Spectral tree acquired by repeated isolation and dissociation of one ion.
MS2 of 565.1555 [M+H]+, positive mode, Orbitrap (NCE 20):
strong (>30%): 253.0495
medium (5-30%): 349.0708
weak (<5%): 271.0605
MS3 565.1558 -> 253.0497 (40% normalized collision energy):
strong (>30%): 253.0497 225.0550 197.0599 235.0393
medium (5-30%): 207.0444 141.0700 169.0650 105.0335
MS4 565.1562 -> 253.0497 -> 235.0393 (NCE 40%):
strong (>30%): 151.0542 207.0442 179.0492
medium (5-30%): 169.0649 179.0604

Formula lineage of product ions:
C26H29O14+ -(C11H20O10)-> C15H9O4+ -(H2O)-> C15H7O3+
- Neutral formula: C26H28O14
- To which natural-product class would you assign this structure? Polyketides > Polycyclic aromatic polyketides > Anthraquinones and anthrones
- Which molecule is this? Lucidin-3-O-primveroside
- 2D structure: c1ccc2c(c1)C(=O)c1cc(OC3OC(COC4OCC(O)C(O)C4O)C(O)C(O)C3O)c(CO)c(O)c1C2=O
